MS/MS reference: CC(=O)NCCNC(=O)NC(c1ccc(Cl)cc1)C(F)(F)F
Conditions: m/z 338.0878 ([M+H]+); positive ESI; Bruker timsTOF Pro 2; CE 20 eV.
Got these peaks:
[210.0279, 4%], [193.0036, 5%] = C8H5ClF3+, [129.0663, 32%] = C5H9N2O2+, [103.0867, 5%] = C4H11N2O+, [87.0554, 100%] = C3H7N2O+, [86.0603, 8%] = C4H8NO+
Collision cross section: 174.9
